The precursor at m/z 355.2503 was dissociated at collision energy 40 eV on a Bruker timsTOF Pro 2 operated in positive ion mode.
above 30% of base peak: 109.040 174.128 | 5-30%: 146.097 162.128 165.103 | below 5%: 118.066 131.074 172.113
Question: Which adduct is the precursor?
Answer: [M+H]+
Question: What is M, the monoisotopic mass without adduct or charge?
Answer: 354.2420
Question: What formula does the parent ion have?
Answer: C21H31N4O+
Question: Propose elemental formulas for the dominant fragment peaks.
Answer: 174.128 C12H16N+, 162.128 C11H16N+, 109.040 C5H5N2O+
Question: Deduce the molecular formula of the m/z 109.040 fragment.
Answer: C5H5N2O+
Question: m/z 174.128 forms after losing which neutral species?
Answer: C9H15N3O
Question: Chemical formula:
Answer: C21H30N4O
Question: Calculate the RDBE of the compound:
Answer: 9
Question: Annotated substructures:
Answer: amide; aniline nitrogen; benzene ring; piperidine; pyrazole
Question: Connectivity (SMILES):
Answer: Cc1c(C(=O)NCc2ccccc2N2CCCCC2)cnn1C(C)(C)C
